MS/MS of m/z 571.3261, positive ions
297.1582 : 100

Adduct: [2M+Na]+
Formula: C16H22N2O2
Fragments: 297.1582 C16H22N2NaO2+
Instrument: Bruker timsTOF Pro 2
Collision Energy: 40 eV
Ccs: 241.5
